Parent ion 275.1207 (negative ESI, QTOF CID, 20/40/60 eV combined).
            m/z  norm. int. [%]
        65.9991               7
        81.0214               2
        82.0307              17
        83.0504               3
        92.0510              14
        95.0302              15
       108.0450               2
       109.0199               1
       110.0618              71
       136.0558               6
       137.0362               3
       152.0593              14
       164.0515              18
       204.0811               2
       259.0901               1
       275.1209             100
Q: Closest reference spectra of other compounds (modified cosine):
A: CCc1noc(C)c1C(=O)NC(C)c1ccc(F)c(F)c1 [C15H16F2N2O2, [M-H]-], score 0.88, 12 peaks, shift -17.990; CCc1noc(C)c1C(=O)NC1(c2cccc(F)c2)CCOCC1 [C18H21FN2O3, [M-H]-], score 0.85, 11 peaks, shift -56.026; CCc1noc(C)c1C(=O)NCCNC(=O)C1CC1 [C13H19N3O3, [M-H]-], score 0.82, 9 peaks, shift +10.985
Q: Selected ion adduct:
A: [M-H]-
Q: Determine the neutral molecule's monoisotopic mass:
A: 276.1274
Q: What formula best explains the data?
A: C15H17FN2O2
Q: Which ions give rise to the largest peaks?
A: 164.0515 C9H7FNO-, 152.0593 C7H8N2O2-, 136.0558 C8H7FN-, 95.0302 C6H4F-, 92.0510 C6H6N-
Q: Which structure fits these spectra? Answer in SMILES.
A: CC(NC(=O)c1c(CC)noc1C)c1cccc(F)c1
Q: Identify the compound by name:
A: 3-ethyl-N-[1-(3-fluorophenyl)ethyl]-5-methyl-1,2-oxazole-4-carboxamide
